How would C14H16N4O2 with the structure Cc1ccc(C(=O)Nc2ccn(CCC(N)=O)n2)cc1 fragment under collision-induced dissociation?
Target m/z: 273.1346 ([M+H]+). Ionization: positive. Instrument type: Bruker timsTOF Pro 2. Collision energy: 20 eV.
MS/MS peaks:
TALL at m/z 202.0984 [C11H12N3O+], 256.1088 [C14H14N3O2+].
MEDIUM at m/z 119.0496 [C8H7O+], 184.0870 [C11H10N3+], 214.0981 [C12H12N3O+], 255.1245 [C14H15N4O+], 273.1354 [C14H17N4O2+].
